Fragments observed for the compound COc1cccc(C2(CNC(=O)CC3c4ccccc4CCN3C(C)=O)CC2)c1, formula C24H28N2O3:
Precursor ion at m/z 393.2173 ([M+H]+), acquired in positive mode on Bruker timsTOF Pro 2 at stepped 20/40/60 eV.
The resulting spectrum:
393.218 : 7 [C24H29N2O3+]
220.134 : 4 [C13H18NO2+]
216.102 : 24 [C13H14NO2+]
174.092 : 51 [C11H12NO+]
161.097 : 3 [C11H13O+]
132.081 : 100 [C9H10N+]
105.070 : 2 [C8H9+]
CCS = 193.7
